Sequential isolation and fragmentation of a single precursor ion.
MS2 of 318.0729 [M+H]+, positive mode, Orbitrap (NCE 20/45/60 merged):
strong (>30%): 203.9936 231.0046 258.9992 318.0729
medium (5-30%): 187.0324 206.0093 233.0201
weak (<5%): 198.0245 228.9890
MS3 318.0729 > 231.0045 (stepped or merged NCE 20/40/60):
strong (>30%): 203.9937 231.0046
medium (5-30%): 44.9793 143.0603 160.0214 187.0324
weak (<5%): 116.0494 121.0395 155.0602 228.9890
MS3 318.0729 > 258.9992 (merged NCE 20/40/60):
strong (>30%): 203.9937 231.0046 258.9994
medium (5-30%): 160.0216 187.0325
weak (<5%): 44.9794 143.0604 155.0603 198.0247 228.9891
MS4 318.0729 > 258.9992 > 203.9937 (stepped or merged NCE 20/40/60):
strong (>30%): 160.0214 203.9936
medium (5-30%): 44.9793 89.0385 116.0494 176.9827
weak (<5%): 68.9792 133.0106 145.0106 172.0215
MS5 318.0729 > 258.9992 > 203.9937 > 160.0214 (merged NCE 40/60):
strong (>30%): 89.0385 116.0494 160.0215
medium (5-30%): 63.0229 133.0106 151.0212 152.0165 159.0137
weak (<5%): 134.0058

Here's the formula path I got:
C15H16N3OS2+ -(C4H9NO)-> C11H7N2S2+
C15H16N3OS2+ -(C3H9N)-> C12H7N2OS2+ -(C2HNO)-> C10H6NS2+ -(CS)-> C9H6NS+
Formula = C15H15N3OS2
Smiles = CC(C)NC(=O)c1sc2nc(-c3cccs3)ccc2c1N
